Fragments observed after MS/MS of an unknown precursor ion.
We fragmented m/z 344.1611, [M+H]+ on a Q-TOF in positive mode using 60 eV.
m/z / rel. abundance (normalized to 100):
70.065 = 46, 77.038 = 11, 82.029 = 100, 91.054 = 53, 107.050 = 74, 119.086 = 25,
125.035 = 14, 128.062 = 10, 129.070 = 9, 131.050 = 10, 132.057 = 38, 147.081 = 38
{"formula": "C18H21N3O4", "smiles": "CCOc1ccc(C2CCCN2C(=O)Cn2ccc(=O)[nH]c2=O)cc1"}
